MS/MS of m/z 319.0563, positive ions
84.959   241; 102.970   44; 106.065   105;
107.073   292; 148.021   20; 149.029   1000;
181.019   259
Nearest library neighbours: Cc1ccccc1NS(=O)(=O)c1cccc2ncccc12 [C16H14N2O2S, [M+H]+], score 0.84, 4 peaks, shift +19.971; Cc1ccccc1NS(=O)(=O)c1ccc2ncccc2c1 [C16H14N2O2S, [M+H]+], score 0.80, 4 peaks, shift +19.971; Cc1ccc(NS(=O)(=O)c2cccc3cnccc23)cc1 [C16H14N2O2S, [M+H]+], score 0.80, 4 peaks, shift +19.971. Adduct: [M+H]+. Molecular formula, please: C15H14N2O2S2. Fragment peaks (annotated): 149.029 C8H7NS+; 107.073 C7H9N+; 106.065 C7H8N+. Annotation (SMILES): s1c(C)nc2ccc(S(=O)(=O)Nc3ccccc3C)cc12. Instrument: Orbitrap ID-X. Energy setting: NCE 60%.
